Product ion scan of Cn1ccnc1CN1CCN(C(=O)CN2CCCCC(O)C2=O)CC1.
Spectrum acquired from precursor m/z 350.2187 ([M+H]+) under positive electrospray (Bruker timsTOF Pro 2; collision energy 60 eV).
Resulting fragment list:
{{"mz": 142.0866, "int": 10} C7H12NO2+ / {"mz": 114.0919, "int": 46} C6H12NO+ / {"mz": 99.0924, "int": 10} C5H11N2+ / {"mz": 96.0813, "int": 3} C6H10N+ / {"mz": 95.0608, "int": 100} C5H7N2+ / {"mz": 85.0652, "int": 13} C5H9O+ / {"mz": 70.0657, "int": 6} C4H8N+}
CCS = 177.0
